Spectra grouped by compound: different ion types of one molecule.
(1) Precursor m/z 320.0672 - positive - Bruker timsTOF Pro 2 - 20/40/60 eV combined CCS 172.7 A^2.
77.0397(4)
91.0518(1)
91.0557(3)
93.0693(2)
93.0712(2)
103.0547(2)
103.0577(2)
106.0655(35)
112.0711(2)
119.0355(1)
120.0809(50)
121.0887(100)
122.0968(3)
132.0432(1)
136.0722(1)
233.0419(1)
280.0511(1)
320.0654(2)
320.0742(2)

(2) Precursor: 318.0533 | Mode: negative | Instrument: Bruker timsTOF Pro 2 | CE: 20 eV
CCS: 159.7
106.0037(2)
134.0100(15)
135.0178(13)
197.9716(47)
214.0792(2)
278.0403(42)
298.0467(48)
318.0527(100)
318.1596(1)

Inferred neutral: 319.0599 from 320.0672 as [M+H]+, 319.0606 from 318.0533 as [M-H]-
1. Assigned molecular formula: C12H12F3N3O2S
2. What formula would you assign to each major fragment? from the [M-H]- precursor, 298.0467 C12H10F2N3O2S-, 278.0403 C12H9FN3O2S-, 197.9716 C4HF3N2O2S-, 135.0178 C4H2F3N2-
3. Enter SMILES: Cc1ccc(C)c(NS(=O)(=O)c2c[nH]nc2C(F)(F)F)c1
